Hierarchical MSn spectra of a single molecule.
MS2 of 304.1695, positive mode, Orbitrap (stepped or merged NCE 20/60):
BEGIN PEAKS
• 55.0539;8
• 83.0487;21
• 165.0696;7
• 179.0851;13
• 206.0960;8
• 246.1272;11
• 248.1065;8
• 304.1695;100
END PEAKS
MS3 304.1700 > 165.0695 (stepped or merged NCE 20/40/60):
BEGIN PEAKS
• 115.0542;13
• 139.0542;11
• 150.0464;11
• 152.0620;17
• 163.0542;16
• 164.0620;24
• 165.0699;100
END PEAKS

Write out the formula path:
C21H22NO+ -(C8H13NO)-> C13H9+
Q: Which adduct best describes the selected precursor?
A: [M+H]+
Q: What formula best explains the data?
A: C21H21NO
Q: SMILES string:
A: CC1(C)CC(=O)C=C(Nc2ccc3c(c2)Cc2ccccc2-3)C1
